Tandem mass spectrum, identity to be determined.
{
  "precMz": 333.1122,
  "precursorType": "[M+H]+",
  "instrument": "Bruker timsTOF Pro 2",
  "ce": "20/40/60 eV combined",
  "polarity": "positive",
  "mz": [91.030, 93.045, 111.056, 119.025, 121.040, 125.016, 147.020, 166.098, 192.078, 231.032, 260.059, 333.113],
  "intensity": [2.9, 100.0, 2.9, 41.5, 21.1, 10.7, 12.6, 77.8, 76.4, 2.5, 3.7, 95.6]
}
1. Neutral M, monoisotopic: 332.1040
2. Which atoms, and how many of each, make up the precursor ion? C16H18ClN4O2+
3. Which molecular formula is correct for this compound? C16H17ClN4O2
4. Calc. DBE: 10
5. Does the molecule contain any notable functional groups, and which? amide; urea; benzene ring; pyridine; aryl chloride
6. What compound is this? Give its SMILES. CN(C)C(=O)c1cc(NC(=O)NCc2cccc(Cl)c2)ccn1
7. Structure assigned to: 4-({[(3-chlorophenyl)methyl]carbamoyl}amino)-N,N-dimethylpyridine-2-carboxamide
